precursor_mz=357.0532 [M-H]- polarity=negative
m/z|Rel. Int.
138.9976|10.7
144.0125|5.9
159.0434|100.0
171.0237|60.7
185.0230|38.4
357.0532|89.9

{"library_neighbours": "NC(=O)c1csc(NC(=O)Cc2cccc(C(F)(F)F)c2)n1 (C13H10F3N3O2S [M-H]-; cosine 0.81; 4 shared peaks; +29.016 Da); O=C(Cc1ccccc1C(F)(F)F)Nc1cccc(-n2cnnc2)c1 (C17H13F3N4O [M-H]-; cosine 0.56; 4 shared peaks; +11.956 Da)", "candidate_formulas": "C23H9F3O (-0.2 ppm), C15H13F3N2O3S (+1.6 ppm), C14H18ClF3O3S (-3.5 ppm), C15H16F2N2O2S2 (-4.6 ppm), C20H13ClF2O2 (+9.1 ppm); 153 CHNOPSFCl formulas within 10 ppm", "formula": "C15H13F3N2O3S", "fragments": "185.0230 C9H4F3O-, 171.0237 C6H7N2O2S-, 159.0434 C8H6F3-", "rdbe": "9", "smiles": "COC(=O)Cc1csc(NC(=O)Cc2cccc(C(F)(F)F)c2)n1", "instrument": "Bruker timsTOF Pro 2", "collision_energy": "stepped 20/40/60 eV", "ccs": "184.5"}
